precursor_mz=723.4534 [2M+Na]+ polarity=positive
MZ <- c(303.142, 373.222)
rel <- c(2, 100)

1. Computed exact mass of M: 350.2318
2. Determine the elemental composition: C18H30N4O3
3. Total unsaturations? 6
4. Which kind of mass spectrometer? Bruker timsTOF Pro 2
5. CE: 40 eV
6. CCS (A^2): 283.7
